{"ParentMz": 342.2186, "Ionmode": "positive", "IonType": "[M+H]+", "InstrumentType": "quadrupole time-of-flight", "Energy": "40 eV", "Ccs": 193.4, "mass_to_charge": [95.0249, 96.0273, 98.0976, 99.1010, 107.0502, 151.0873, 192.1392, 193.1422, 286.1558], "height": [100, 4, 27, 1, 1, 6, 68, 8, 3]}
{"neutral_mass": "341.2103", "formula": "C20H27N3O2", "name": "1-(1-tert-butyl-1H-pyrazole-4-carbonyl)-4-(phenoxymethyl)piperidine", "smiles": "c1(C(=O)N2CCC(COc3ccccc3)CC2)cnn(C(C)(C)C)c1"}
